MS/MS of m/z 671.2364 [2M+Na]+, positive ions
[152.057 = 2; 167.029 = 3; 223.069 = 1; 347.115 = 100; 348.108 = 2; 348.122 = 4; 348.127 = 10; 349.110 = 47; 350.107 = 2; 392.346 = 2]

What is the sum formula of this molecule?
C16H21ClN2O3
MS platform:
Bruker timsTOF Pro 2
CE:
60 eV
Collision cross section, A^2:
243.9
